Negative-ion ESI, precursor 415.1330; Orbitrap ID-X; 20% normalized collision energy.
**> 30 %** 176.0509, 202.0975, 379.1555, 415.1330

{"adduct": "[M+Cl]-", "candidate_formulas": "C21H29FOS2 (-2.1 ppm), C15H28F4O4S (-2.2 ppm), C21H21FN4O2 (-3.3 ppm), C13H23ClF2N8O (-4.1 ppm); 48 CHNOPSFCl formulas within 5 ppm", "formula": "C21H21FN4O2", "groups": "lactam; urea; benzene ring; indole; aryl fluoride", "smiles": "O=C(NCCc1c[nH]c2ccccc12)NC1CC(=O)N(c2ccc(F)cc2)C1"}
